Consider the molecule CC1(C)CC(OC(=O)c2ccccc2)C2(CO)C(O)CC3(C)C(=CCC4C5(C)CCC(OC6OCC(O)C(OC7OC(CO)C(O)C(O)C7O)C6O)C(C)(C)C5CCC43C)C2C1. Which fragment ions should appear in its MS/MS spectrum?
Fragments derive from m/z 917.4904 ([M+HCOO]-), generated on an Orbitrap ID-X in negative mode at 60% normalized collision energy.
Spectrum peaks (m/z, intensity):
71.013:100 85.029:65 101.024:83 121.029:76
